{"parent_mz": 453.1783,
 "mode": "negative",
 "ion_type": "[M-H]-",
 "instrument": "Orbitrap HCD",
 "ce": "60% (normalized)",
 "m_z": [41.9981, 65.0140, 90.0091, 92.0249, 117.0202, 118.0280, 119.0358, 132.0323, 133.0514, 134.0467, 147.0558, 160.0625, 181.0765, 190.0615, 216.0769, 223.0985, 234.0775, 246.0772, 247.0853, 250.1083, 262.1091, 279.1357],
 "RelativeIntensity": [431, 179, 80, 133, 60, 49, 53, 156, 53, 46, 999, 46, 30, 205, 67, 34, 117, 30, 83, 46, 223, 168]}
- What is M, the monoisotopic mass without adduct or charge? 454.1866
- Which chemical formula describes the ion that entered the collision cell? C24H21N8O2-
- What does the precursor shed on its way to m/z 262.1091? C9H9N3O2
- Deduce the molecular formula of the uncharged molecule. C24H22N8O2
- Translate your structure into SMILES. Cn1c(=O)[nH]c2ccc(C(=O)NCCC3CN(c4ncnc5[nH]ncc45)c4ccccc43)cc21
